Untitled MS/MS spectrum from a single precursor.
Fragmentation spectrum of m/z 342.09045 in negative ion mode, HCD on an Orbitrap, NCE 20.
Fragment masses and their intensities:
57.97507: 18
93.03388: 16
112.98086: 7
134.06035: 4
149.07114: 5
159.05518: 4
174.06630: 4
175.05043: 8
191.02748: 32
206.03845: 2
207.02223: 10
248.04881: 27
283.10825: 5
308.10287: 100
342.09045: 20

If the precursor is [M-H]-, then M = 342.09045 + 1.0073 = 343.0977 Da.
There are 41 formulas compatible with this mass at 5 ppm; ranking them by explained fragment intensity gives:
C17H17N3O3S -3.9 ppm, 100%
C12H18ClN7OS -1.4 ppm, 98%
C13H21F3NO2PS -1.6 ppm, 89%
C14H21ClF3NOS -2.1 ppm, 76%
C9H19ClFN7O2S -4.7 ppm, 76%
Selected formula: C17H17N3O3S (error -3.9 ppm, RDBE 11).
Observed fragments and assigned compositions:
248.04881 C11H10N3O2S-, loss of C6H6O
207.02223 C9H7N2O2S-, loss of C8H9NO
191.02748 C9H7N2OS-, loss of C8H9NO2
149.07114 C8H9N2O-, loss of C9H7NO2S
134.06035 C8H8NO-, loss of C9H8N2O2S
112.98086 C3HN2OS-, loss of C14H15NO2
93.03388 C6H5O-, loss of C11H11N3O2S
57.97507 CNS-, loss of C16H16N2O3
Product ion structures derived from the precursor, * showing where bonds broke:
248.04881 *CC(=O)NC(=S)NNC(=O)c1ccc(C)cc1
207.02223 *NC(=S)NC(=O)COc1ccccc1
191.02748 *C(=S)NNC(=O)c1ccc(C)cc1
149.07114 *NNC(=O)c1ccc(C)cc1
Identified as N(NC(=O)c1ccc(C)cc1)C(=S)NC(=O)COc1ccccc1 (molecular formula C17H17N3O3S).
